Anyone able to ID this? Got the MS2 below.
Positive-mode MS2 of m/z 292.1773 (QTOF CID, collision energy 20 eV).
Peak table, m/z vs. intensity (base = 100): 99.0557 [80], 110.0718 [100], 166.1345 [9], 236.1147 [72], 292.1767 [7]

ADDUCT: [M+H]+
FORMULA: C14H21N5O2
GROUPS: amide, pyrazole
SMILES: Cc1cc(NC(=O)C(C)Nc2cnn(C(C)(C)C)c2)on1
